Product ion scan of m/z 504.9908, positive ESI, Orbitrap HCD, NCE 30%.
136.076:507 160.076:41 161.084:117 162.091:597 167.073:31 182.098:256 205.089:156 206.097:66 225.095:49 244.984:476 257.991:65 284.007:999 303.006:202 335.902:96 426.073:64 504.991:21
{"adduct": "[M+H]+", "formula": "C22H19Br2FN2O", "fragments": "335.902 C13H8Br2N+, 303.006 C15H11BrFN+, 284.007 C15H11BrN+, 244.984 C12H8BrN+, 182.098 C10H13FNO+, 162.091 C10H12NO+, 161.084 C10H11NO+, 136.076 C8H10NO+", "rdbe": "13", "smiles": "COc1cccc(NCC(F)Cn2c3ccc(Br)cc3c3cc(Br)ccc32)c1", "name": "P7C3-A20"}
